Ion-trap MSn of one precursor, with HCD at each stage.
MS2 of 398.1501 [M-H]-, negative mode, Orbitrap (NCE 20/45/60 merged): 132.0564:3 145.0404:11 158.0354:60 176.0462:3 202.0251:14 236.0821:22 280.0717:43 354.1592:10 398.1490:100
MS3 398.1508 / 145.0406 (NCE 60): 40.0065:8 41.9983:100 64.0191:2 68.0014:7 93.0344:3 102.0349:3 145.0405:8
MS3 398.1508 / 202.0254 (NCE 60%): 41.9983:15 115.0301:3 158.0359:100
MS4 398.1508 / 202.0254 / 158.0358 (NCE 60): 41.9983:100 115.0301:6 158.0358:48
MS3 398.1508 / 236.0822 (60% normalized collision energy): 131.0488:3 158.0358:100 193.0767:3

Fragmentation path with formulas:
C24H20N3O3-, minus C16H15NO2 gives C8H5N2O-
C24H20N3O3-, minus C15H16 gives C9H4N3O3-, minus CO2 gives C8H4N3O-
C24H20N3O3-, minus C10H10O2 gives C14H10N3O-
{"formula": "C24H21N3O3", "smiles": "c1c(C(=O)O)ccc2c1nc(NC(=O)c1ccccc1)n2CCCc1ccccc1"}
